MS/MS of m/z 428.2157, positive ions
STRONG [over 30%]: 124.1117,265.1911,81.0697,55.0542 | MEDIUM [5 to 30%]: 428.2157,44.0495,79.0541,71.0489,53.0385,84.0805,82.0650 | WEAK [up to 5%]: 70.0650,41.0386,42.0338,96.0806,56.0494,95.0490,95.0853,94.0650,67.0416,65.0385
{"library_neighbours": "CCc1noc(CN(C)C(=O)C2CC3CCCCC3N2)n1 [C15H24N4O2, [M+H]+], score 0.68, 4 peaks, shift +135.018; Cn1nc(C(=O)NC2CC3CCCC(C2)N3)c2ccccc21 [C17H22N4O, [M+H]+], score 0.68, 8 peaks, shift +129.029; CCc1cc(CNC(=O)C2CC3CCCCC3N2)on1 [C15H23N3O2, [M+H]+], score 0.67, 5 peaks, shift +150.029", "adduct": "[M+H]+", "formula": "C21H28F3N3O3", "precursor_ion": "C21H29F3N3O3+", "diagnostic_ions": "84.0805 = tetrahydropyridinium (piperidine type)", "groups": "amide, tertiary amine, pyridine, piperidine, trifluoromethyl", "smiles": "O=C(C1CCCO1)N1CCC(N2CCC(Oc3ccc(C(F)(F)F)cn3)CC2)CC1", "name": "1'-(oxolane-2-carbonyl)-4-{[5-(trifluoromethyl)pyridin-2-yl]oxy}-1,4'-bipiperidine", "instrument": "Orbitrap ID-X, MSn scans merged into one pseudo-MS2", "collision_energy": "NCE 20/30/40/60 merged"}
